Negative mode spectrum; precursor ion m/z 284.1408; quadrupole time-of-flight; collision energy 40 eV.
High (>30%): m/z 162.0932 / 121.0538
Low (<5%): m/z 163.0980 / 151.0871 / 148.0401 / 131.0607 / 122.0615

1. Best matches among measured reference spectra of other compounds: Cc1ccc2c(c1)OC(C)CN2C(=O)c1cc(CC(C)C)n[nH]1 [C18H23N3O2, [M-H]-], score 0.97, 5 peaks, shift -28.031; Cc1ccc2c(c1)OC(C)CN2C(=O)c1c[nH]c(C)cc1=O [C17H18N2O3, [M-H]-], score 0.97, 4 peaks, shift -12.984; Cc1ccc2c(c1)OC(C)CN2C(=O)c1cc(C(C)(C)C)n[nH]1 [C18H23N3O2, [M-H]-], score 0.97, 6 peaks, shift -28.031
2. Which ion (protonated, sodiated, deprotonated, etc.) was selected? [M-H]-
3. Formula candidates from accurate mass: C9H19N9S (-1.2 ppm), C16H19N3O2 (+1.2 ppm), C10H21F2N3O4 (-6.8 ppm); 22 CHNOPSFCl formulas within 10 ppm
4. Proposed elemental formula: C16H19N3O2
5. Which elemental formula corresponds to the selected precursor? C16H18N3O2-
6. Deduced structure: CCc1cc(C(=O)N2CC(C)Oc3cc(C)ccc32)[nH]n1
